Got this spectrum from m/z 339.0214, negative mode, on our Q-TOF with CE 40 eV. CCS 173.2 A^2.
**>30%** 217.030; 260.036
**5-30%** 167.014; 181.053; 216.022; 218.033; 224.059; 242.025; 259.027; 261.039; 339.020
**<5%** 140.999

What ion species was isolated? [M-H]-
Formula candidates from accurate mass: C14H13ClN2O4S (+0.6 ppm), C17H10Cl2N4 (+1.2 ppm), C14H11Cl2FN4O (-2.1 ppm); 132 CHNOPSFCl formulas within 10 ppm
Which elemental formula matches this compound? C14H13ClN2O4S
What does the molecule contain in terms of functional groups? amide; methoxy; aniline nitrogen; sulfonamide; benzene ring; aryl chloride
Give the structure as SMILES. COc1cc(S(=O)(=O)Nc2ccccc2C(N)=O)ccc1Cl
